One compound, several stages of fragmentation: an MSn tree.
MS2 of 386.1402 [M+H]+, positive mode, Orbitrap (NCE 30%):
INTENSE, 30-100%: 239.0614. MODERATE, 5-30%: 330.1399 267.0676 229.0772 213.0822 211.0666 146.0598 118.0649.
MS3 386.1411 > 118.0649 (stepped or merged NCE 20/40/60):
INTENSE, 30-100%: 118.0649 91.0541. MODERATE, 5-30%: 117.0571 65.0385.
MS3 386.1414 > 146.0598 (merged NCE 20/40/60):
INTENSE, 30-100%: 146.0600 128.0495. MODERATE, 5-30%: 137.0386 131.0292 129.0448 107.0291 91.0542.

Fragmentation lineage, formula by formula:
C22H17FN5O+ -(C14H9FN4O)-> C8H8N+
C22H17FN5O+ -(C13H9FN4)-> C9H8NO+
Question: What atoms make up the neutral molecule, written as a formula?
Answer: C22H16FN5O
Question: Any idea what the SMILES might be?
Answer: O=C(c1nnn(-c2ccccc2F)c1-c1ccccn1)N1CCc2ccccc21
